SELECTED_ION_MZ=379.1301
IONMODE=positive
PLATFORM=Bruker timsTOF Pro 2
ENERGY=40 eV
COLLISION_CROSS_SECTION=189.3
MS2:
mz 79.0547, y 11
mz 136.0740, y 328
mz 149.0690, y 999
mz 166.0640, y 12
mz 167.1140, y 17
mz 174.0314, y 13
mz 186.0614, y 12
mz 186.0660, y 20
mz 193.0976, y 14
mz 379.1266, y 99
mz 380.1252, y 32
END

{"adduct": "[M+Na]+", "formula": "C16H24N2O5S", "precursor_ion": "C16H24N2NaO5S+", "name": "1-(3-ethoxybenzenesulfonyl)-2-(methoxymethyl)-N-methylpyrrolidine-2-carboxamide", "smiles": "CCOc1cccc(S(=O)(=O)N2CCCC2(COC)C(=O)NC)c1"}
